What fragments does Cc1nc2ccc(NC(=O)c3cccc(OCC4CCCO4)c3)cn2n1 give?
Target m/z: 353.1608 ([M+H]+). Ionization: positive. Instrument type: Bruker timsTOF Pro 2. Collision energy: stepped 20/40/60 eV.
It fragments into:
M/Z, RelativeIntensity
353.162, 100
121.029, 20
269.104, 14
205.086, 12
239.093, 11
148.075, 11
175.062, 9
150.067, 8
240.100, 6
93.034, 6
268.096, 5
122.072, 3
CCS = 195.3
